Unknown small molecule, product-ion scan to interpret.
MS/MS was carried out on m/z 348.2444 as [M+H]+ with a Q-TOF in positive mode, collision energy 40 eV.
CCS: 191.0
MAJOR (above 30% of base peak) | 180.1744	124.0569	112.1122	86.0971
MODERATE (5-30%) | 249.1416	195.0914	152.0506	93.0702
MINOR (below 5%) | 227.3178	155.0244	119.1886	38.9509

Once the [M+H]+ adduct is accounted for, M = 348.2444 - 1.0073 = 347.2371 Da.
Filtering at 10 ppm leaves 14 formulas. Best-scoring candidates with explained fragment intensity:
C20H30FN3O -0.5 ppm, 89%
C17H31F2N3O2 -3.8 ppm, 81%
C13H27F2N9 +4.0 ppm, 88%
Formula C20H30FN3O matches the most product ion signal (-0.5 ppm, 7 rings plus double bonds).
Assigned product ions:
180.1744 C12H22N+, loss of C8H9FN2O
152.0506 C8H7FNO+, loss of C12H24N2
124.0569 C7H7FN+, loss of C13H24N2O
112.1122 C7H14N+, loss of C13H17FN2O
86.0971 C5H12N+, loss of C15H19FN2O
Proposed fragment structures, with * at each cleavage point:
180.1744 *CCCC(C*)CN1CCC(C)CC1
152.0506 *C(C(N)=O)c1ccc(F)cc1
112.1122 *CN1CCC(C)CC1
The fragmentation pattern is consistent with CC1CCN(CC2CCCN(C(C(N)=O)c3ccc(F)cc3)C2)CC1, formula C20H30FN3O.
